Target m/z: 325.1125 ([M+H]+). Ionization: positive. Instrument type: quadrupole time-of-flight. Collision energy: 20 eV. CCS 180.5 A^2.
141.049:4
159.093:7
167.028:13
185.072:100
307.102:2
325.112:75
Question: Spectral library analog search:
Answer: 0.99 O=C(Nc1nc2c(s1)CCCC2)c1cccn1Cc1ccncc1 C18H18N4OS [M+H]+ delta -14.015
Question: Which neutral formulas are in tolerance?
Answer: C13H19ClF2N2O3 (0.0 ppm), C17H16N4OS (+2.3 ppm), C15H21N2O2PS (-2.8 ppm), C19H17ClN2O (+7.0 ppm), C14H26ClO2PS (-8.5 ppm); 63 CHNOPSFCl formulas within 10 ppm
Question: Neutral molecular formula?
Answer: C17H16N4OS
Question: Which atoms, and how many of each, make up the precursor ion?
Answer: C17H17N4OS+
Question: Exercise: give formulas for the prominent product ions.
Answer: 185.072 C11H9N2O+; 167.028 C7H7N2OS+; 159.093 C10H11N2+
Question: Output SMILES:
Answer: O=C(Nc1nc2c(s1)CCC2)c1cccn1Cc1ccncc1
